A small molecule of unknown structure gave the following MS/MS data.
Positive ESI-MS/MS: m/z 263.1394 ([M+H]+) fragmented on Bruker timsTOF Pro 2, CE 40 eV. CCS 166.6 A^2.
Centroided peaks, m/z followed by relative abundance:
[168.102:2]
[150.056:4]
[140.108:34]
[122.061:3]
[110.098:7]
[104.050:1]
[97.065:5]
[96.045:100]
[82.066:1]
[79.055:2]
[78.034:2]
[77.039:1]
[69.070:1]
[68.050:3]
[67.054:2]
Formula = C14H18N2O3
Smiles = CC(Oc1cccnc1)C(=O)N1CC2(CCOC2)C1
